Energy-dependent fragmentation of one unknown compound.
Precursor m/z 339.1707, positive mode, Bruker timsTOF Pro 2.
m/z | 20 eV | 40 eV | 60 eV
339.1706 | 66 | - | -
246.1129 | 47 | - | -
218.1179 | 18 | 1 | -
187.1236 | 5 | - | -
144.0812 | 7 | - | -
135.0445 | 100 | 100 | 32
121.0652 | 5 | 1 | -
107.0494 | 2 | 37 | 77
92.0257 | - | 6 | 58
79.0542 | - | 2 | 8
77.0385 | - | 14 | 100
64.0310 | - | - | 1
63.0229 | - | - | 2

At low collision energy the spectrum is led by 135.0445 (C8H7O2+); at high energy, 77.0385 (C6H5+) takes over.
ADDUCT	[M+H]+
FRAGMENTS	246.1129 C14H16NO3+; 218.1179 C13H16NO2+; 135.0445 C8H7O2+; 107.0494 C7H7O+; 92.0257 C6H4O+; 77.0385 C6H5+
FORMULA	C20H22N2O3
SMILES	COc1cccc(C(=O)N2CCC(C(=O)Nc3ccccc3)CC2)c1
NAME	1-(3-methoxybenzoyl)-N-phenylpiperidine-4-carboxamide
